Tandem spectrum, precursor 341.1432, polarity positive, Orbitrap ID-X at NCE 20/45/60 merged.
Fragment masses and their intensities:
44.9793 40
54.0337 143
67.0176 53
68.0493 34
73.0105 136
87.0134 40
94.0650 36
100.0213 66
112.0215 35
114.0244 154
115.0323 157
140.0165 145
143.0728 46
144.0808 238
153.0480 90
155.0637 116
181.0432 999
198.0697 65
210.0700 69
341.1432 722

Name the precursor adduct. [M+H]+. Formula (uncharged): C18H20N4OS. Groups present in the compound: amide, benzene ring, indole, thiazole. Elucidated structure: Cc1nc(NC2CC2)sc1C(=O)NCCc1c[nH]c2ccccc12.
